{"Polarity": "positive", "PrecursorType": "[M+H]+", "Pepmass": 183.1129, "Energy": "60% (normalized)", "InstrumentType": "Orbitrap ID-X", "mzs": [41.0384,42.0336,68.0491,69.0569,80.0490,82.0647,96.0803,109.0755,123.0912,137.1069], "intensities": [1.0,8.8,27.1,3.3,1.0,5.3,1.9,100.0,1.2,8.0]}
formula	C9H14N2O2
smiles	CCn1nc(C)c(CC(=O)O)c1C
